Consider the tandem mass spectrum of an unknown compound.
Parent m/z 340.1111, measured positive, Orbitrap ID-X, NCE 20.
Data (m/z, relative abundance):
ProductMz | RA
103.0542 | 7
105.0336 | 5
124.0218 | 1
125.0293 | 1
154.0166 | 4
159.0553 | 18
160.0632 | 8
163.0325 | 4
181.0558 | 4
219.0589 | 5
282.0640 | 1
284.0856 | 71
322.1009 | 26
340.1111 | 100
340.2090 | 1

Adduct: [M+H]+
Formula: C18H17N3O2S
Smiles: CCC(=O)Nc1ccc(SCc2nnc(-c3ccccc3)o2)cc1
Name: N-(4-{[(5-PHENYL-1,3,4-OXADIAZOL-2-YL)METHYL]SULFANYL}PHENYL)PROPANAMIDE
